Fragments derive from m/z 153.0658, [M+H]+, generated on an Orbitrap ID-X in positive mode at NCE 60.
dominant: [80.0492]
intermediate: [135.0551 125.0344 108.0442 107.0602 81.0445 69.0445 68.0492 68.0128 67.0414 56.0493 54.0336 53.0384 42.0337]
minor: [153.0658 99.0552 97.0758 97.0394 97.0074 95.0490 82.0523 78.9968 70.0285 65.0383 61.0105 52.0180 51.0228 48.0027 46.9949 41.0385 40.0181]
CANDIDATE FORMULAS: C7H8N2O2 (-0.4 ppm)
FORMULA: C7H8N2O2
FRAGMENTS: 135.0551 C7H7N2O+, 125.0344 C5H5N2O2+, 107.0602 C6H7N2+, 81.0445 C4H5N2+, 69.0445 C3H5N2+
NAME: 5,6-Dihydro-4H-pyrrolo[1,2-b]pyrazole-3-carboxylic acid
SMILES: c1(C(=O)O)cnn2c1CCC2
